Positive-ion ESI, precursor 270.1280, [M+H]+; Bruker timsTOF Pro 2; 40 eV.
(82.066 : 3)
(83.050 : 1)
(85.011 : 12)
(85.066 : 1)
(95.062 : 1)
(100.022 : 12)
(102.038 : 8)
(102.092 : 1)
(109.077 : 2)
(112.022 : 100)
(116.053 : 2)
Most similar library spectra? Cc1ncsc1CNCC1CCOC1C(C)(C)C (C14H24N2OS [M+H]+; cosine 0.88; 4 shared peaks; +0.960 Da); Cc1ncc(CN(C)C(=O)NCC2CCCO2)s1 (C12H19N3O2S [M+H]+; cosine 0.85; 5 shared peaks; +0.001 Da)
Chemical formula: C12H19N3O2S
Structure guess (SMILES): Cc1ncsc1CN(C)C(=O)NCC1CCCO1
